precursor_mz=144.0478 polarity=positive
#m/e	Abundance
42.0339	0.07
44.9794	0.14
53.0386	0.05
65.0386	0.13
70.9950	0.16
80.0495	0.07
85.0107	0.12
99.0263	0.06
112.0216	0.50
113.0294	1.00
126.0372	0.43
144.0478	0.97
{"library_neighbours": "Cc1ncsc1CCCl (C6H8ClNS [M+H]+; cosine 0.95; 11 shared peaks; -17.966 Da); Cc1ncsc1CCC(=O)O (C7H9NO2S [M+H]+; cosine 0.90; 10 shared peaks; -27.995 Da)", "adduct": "[M+H-2H2O]+", "candidate_formulas": "C6H13NO3S (+0.2 ppm), C4H7F2N5O (-1.2 ppm)", "formula": "C6H13NO3S", "smiles": "NC(CSCCCO)C(=O)O", "name": "Fudosteine", "instrument": "Orbitrap ID-X, MSn scans merged into one pseudo-MS2", "collision_energy": "stepped or merged NCE 20/40/45/60"}
